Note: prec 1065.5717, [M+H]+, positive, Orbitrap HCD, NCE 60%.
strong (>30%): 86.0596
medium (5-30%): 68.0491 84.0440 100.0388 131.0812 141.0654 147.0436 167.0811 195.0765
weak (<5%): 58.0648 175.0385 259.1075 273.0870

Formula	C50H80N8O17
Class	Organic acids and derivatives > Carboxylic acids and derivatives > Amino acids, peptides, and analogues
Np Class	Amino acids and Peptides; Oligopeptides; Cyclic peptides
Groups	amide; lactam; phenol; alcohol; benzene ring; pyrrolidine; long alkyl chain
Smiles	CCC(C)CC(C)CCCCCCCCC(=O)NC1CC(O)C(O)NC(=O)C2C(O)CCN2C(=O)C(C(O)CC(N)=O)NC(=O)C(C(O)C(O)c2ccc(O)cc2)NC(=O)C2CC(O)CN2C(=O)C(C(C)O)NC1=O
Name	Pneumocandin B0
Main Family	Helotiaceae
